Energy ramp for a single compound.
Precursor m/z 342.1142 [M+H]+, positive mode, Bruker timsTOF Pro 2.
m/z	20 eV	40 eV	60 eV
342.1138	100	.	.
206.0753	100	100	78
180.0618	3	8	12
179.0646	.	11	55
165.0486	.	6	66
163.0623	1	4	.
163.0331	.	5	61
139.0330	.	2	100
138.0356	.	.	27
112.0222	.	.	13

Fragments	206.0753 C10H12N3S+; 165.0486 C8H9N2S+; 163.0331 C8H7N2S+
Formula	C15H15N7OS
Smiles	Cc1nc(NC(C)c2nnc3c(=O)[nH]ccn23)c2c(C)csc2n1
